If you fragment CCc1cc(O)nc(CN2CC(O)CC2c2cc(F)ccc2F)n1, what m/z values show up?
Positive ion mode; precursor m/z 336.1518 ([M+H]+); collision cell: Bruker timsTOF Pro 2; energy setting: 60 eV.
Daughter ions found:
intermediate:
133.046 137.072 138.079 167.067 [C10H9F2+]
dominant:
98.060 [C5H8NO+] 125.072 127.036 [C7H5F2+] 134.053
Collision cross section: 172.0
